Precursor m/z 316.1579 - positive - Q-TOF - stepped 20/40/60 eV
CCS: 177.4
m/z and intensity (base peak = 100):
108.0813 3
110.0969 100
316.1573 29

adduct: [M+H]+
neutral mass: 315.1495
formula: C16H18FN5O
smiles: O=C(Nc1ccn(-c2ccc(F)cn2)n1)C12CCCN1CCC2
